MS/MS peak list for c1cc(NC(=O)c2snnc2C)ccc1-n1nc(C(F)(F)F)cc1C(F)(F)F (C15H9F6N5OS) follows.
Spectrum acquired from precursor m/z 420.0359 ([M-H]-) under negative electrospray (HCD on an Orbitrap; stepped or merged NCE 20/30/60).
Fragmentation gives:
70.9957:100 203.0044:8[C5HF6N2-] 263.0665:2 332.0613:18 359.0480:3 392.0282:8 420.0342:34[C15H8F6N5OS-]
